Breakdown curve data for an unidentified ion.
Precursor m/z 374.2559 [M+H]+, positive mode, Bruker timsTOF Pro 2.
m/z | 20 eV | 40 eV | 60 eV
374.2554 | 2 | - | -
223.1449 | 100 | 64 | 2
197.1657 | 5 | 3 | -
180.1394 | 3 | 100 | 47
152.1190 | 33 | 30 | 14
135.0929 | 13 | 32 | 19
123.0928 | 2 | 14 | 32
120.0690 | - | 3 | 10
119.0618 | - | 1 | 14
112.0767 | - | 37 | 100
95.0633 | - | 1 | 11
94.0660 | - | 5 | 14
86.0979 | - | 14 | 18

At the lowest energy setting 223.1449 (C12H19N2O2+) is the base peak; at the highest, 112.0767 (C6H10NO+) is.
Question: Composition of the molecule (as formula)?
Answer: C20H31N5O2
Question: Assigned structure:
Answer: Cn1ncc(C2CC2)c1CNC(=O)NC1CCC(C(=O)N2CCCCC2)C1
